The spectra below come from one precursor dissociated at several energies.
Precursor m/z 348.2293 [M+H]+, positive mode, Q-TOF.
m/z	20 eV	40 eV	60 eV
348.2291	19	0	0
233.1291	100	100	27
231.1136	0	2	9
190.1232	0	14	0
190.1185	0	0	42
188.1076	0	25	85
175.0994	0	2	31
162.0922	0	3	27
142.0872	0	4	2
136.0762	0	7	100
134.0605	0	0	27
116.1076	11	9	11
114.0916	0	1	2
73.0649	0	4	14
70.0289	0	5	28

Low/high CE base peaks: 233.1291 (C13H17N2O2+) / 136.0762 (C8H10NO+).
1. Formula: C19H29N3O3
2. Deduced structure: COc1cccc(N2CCC(CNC(=O)N3CCOC(C)(C)C3)C2)c1
